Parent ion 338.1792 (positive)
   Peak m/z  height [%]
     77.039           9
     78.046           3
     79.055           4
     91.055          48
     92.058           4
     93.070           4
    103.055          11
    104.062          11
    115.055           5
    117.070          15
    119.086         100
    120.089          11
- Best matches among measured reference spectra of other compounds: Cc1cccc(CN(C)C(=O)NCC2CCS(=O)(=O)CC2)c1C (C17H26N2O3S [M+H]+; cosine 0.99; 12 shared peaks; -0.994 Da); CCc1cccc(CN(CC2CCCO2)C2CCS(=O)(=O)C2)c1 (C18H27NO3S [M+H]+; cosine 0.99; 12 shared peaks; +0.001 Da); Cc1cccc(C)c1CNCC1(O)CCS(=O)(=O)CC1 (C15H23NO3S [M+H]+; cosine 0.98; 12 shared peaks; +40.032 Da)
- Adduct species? [M+H]+
- Formulas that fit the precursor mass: C18H27NO3S (+2.3 ppm), C10H23N7O6 (+2.8 ppm), C13H28ClN5OS (+4.8 ppm); 29 CHNOPSFCl formulas within 10 ppm
- Proposed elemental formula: C18H27NO3S
- What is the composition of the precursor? C18H28NO3S+
- Interpreted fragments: 119.086 C9H11+, 117.070 C9H9+, 115.055 C9H7+, 104.062 C8H8+, 103.055 C8H7+, 93.070 C7H9+, 91.055 C7H7+, 77.039 C6H5+
- Signature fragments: 91.055 = benzyl/tropylium, 77.039 = phenyl
- What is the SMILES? Cc1cccc(C)c1CN(CC1CCCO1)C1CCS(=O)(=O)C1
- Which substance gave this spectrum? 3-{[(2,6-dimethylphenyl)methyl][(oxolan-2-yl)methyl]amino}-1lambda6-thiolane-1,1-dione
- MS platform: Bruker timsTOF Pro 2
- Which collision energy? 60 eV
- CCS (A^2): 176.3
